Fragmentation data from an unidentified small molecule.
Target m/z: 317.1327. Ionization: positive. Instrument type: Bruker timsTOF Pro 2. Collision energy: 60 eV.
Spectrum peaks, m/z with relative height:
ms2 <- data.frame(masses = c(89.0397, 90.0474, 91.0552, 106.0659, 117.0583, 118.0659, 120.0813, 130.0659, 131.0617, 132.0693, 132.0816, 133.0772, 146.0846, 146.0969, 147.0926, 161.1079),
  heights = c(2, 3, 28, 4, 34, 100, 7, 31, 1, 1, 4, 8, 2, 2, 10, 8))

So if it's [M+H]+, the molecule itself is 317.1327 - 1.0073 = 316.1254 Da.
Taking C17H20N2O2S from the 53 candidates at 10 ppm (+2.8 ppm error, RDBE 9).
Fragment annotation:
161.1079 C10H13N2+, loss of C7H8O2S
147.0926 C9H11N2+, loss of C8H10O2S
133.0772 C8H9N2+, loss of C9H12O2S
130.0659 C9H8N+, loss of C8H13NO2S
118.0659 C8H8N+, loss of C9H13NO2S
117.0583 C8H7N+, loss of C9H14NO2S
91.0552 C7H7+, loss of C10H14N2O2S; benzyl/tropylium
Fragments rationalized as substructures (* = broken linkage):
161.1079 *N1CCN(C)Cc2ccccc21
147.0926 *N1CCN(*)c2ccccc2C1
130.0659 *CN(C)Cc1ccccc1*
118.0659 *c1ccccc1CN(*)C
In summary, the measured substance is c12ccccc1N(S(=O)(=O)c1cccc(C)c1)CCN(C)C2, of composition C17H20N2O2S.
